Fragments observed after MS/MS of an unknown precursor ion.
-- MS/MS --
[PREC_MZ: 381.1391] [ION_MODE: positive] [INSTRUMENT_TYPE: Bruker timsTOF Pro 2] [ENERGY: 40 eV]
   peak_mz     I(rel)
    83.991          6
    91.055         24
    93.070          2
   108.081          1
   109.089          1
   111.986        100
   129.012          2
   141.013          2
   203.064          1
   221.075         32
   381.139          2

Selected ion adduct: [M+H]+. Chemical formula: C20H20N4O2S. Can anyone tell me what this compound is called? 5-[(3aS,6aS)-2-(1,2-thiazole-3-carbonyl)-octahydrocyclopenta[c]pyrrol-3a-yl]-3-benzyl-1,2,4-oxadiazole. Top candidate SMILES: O=C(c1ccsn1)N1CC2CCCC2(c2nc(Cc3ccccc3)no2)C1.
